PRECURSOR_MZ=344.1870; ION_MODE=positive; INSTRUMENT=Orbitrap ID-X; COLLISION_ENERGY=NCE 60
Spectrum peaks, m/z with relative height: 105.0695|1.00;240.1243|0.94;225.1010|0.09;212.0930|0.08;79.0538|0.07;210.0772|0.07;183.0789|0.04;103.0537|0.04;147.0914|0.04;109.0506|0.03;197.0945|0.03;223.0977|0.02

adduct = [M+H]+
fragments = 240.1243 C13H14N5+, 225.1010 C12H11N5+, 212.0930 C11H10N5+, 210.0772 C11H8N5+, 105.0695 C8H9+, 103.0537 C8H7+, 79.0538 C6H7+
formula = C21H21N5
smiles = CCc1ccc(Nc2ncnc3c2cnn3Cc2ccc(C)cc2)cc1
